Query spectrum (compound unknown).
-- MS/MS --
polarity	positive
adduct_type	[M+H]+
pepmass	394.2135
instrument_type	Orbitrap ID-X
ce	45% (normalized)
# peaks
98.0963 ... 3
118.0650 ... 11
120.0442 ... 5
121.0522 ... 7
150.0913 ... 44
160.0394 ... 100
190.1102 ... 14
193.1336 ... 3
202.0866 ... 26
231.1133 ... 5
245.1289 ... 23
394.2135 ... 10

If [M+H]+ is correct, the neutral compound is 394.2135 - 1.0073 = 393.2062 Da.
Mass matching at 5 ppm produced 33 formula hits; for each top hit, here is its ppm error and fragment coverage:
C20H28FN3O4 -0.4 ppm, 100%
C16H27N9OS +0.8 ppm, 100%
C23H27N3O3 +2.5 ppm, 100%
C18H28ClN7O +4.7 ppm, 100%
Tie-break: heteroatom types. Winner C23H27N3O3 (+2.5 ppm, RDBE 12); runner-up C20H28FN3O4 needs more element kinds.
So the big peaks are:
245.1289 C14H17N2O2+, loss of C9H11NO
202.0866 C12H12NO2+, loss of C11H16N2O
190.1102 C11H14N2O+, loss of C12H14NO2
160.0394 C9H6NO2+, loss of C14H22N2O
150.0913 C9H12NO+, loss of C14H16N2O2
121.0522 C7H7NO+, loss of C16H21N2O2
118.0650 C8H8N+, loss of C15H20N2O3
The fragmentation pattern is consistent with COc1ccccc1N1CCN(CCCCN2C(=O)c3ccccc3C2=O)CC1, formula C23H27N3O3.
